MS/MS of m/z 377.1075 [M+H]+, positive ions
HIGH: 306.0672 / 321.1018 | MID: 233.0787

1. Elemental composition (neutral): C15H11F3N8O
2. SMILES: Cn1nnc(Cn2cnc3c(cnn3-c3cccc(C(F)(F)F)c3)c2=O)n1
3. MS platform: Bruker timsTOF Pro 2
4. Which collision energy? 20 eV
5. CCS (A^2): 184.6
